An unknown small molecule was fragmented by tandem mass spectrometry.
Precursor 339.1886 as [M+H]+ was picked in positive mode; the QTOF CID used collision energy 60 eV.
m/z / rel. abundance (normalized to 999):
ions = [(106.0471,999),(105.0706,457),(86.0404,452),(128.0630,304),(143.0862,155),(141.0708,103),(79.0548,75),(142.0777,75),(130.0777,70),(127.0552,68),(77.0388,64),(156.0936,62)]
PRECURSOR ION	C18H25F2N2O2+
FORMULA	C18H24F2N2O2
NAME	4,4-difluoro-N-{[4-(2-methylphenyl)oxan-4-yl]methyl}pyrrolidine-2-carboxamide
SMILES	Cc1ccccc1C1(CNC(=O)C2CC(F)(F)CN2)CCOCC1
